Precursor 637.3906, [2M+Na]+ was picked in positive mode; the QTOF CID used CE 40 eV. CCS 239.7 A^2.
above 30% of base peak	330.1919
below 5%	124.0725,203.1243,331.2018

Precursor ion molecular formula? C30H50N10NaO4+. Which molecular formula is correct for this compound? C15H25N5O2. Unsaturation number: 6. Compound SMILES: Cn1cc(N2CCCC(NC(=O)NCC(O)C3CC3)C2)cn1. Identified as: 3-(2-cyclopropyl-2-hydroxyethyl)-1-[1-(1-methyl-1H-pyrazol-4-yl)piperidin-3-yl]urea.
